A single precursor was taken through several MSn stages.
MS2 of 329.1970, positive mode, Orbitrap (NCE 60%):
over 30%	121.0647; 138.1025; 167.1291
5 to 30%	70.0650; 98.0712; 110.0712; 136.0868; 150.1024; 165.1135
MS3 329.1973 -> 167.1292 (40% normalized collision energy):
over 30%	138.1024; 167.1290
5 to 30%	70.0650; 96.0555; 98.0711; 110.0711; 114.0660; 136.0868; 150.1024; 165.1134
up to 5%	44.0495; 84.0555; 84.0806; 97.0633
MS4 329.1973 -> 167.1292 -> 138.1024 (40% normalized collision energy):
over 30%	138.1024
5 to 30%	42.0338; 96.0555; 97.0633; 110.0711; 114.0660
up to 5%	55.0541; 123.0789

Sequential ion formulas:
C18H25N4O2+ -(C10H10O2)-> C8H15N4+ -(CH3N)-> C7H12N3+
Adduct	[M+H]+
Formula	C18H24N4O2
Name	3-(4-METHOXYPHENYL)-1-[3-(5-METHYL-4H-1,2,4-TRIAZOL-3-YL)PIPERIDIN-1-YL]PROPAN-1-ONE
Smiles	COc1ccc(CCC(=O)N2CCCC(c3n[nH]c(C)n3)C2)cc1
